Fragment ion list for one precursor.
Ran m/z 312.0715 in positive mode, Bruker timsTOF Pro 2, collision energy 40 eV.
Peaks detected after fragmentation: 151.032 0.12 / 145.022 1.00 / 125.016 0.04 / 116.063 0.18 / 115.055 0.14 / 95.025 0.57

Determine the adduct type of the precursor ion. [M+H]+. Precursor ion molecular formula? C14H13ClF2N3O+. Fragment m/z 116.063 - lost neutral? C10H6ClFO. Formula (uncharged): C14H12ClF2N3O. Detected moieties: amide; benzene ring; pyrazole; aryl chloride. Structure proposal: c1cc(Cl)cc(C2CC2NC(=O)c2ccn(C(F)F)n2)c1. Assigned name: N-[(1R,2S)-2-(3-chlorophenyl)cyclopropyl]-1-(difluoromethyl)-1H-pyrazole-3-carboxamide.
